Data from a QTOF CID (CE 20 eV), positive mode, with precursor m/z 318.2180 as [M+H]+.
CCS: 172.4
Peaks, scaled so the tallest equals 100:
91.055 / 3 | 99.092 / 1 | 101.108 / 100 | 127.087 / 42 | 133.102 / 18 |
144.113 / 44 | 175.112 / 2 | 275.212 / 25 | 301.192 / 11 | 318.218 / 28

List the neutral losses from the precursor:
CHNO (isocyanic acid) to 275.212
Which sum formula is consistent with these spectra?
C18H27N3O2
Annotation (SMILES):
CC(C)C(CC(=O)N1CCCN(C(N)=O)CC1)c1ccccc1
Name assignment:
4-(4-methyl-3-phenylpentanoyl)-1,4-diazepane-1-carboxamide
